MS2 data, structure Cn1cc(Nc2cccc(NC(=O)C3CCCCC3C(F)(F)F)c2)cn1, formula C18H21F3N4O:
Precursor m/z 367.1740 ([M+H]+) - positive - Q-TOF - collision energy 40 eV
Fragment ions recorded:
strong (>30%): 131.067 [C7H9F2+] 145.077 [C9H9N2+] 172.087 [C10H10N3+] 173.089 188.106 [C12H14NO+] 189.114 [C10H13N4+]
medium (5-30%): 107.061 111.061 133.077 [C8H9N2+] 146.075 147.080 148.087 151.074 [C7H10F3+] 158.072 [C9H8N3+] 190.098 352.151 [C17H19F3N4O+] 367.173 [C18H22F3N4O+]
